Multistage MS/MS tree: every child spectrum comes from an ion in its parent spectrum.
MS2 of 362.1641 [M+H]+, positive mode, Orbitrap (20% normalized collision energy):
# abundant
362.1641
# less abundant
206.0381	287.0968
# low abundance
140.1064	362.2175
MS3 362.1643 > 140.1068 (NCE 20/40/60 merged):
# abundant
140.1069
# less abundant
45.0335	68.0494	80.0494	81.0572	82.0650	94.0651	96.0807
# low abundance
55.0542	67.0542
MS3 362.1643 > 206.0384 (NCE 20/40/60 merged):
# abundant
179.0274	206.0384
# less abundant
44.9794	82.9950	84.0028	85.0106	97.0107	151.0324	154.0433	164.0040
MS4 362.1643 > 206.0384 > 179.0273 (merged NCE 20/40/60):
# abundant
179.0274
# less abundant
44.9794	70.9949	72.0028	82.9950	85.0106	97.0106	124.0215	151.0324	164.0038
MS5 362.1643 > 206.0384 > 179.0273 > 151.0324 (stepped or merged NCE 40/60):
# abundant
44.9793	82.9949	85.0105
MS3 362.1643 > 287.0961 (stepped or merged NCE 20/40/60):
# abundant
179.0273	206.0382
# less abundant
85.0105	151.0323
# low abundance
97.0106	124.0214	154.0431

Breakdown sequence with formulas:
C17H24N5O2S+ -(C9H10N4OS)-> C8H14NO+
C17H24N5O2S+ -(C8H16N2O)-> C9H8N3OS+ -(CHN)-> C8H7N2OS+ -(CO)-> C7H7N2S+
C17H24N5O2S+ -(C3H9NO)-> C14H15N4OS+
- State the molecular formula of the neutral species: C17H23N5O2S
- Deduced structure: C12CCN(C(=O)c3cnn(-c4nc(CC)cs4)c3)CC1N(C)CCO2
